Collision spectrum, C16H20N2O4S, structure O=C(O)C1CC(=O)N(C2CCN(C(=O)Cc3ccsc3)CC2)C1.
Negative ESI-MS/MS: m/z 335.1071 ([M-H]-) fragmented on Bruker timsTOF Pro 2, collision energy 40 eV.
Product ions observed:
{"data": [[98.0249, 3], [122.9911, 73], [125.0722, 41], [153.1038, 7], [167.1193, 100], [181.0991, 24], [193.0436, 6], [211.1093, 29], [249.0692, 19], [291.1183, 5], [335.1074, 18]]}
